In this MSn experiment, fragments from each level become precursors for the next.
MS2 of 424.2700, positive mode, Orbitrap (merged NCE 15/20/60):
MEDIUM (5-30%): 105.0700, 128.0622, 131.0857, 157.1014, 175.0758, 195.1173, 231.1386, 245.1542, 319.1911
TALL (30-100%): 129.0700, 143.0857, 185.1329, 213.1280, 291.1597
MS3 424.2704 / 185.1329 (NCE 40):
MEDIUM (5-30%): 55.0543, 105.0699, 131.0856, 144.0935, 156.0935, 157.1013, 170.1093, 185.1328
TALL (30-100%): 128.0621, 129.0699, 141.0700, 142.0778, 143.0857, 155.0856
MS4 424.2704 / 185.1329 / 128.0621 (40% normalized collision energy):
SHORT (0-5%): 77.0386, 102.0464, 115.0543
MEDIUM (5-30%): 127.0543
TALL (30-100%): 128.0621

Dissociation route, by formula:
C23H38NO6+, minus C9H21NO6 gives C14H17+, minus C4H9 gives C10H8+
Precursor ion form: [M+NH4]+
What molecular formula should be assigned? C23H34O6
So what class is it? Terpene lactones
Putative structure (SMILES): C=C1C(=O)OC2CC(C)=C(C(C)CCCOC(C)=O)C(OC(=O)CC(C)CC)C12
